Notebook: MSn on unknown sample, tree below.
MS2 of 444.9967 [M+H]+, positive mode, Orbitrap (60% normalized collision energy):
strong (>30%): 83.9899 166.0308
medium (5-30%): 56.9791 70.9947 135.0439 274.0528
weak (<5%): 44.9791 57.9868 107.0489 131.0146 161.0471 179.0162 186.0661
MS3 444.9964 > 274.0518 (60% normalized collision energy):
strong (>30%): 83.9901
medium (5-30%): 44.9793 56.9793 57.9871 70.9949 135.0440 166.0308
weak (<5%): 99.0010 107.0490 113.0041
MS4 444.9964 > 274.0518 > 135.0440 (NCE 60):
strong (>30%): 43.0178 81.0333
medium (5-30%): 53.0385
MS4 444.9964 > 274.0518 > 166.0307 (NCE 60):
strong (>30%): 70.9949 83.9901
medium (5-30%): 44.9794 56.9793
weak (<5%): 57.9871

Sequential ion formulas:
C18H14BrN4O3S+ -(C6H4BrO)-> C12H10N4O2S+ -(C4H3N4S)-> C8H7O2+
C18H14BrN4O3S+ -(C6H4BrO)-> C12H10N4O2S+ -(C6H4O2)-> C6H6N4S+
formula	C18H13BrN4O3S
name	4-bromophenyl [6-(2,3-dihydro-1,4-benzodioxin-2-yl)[1,2,4]triazolo[3,4-b][1,3,4]thiadiazol-3-yl]methyl ether
smiles	Brc1ccc(OCc2nnc3sc(C4COc5ccccc5O4)nn23)cc1
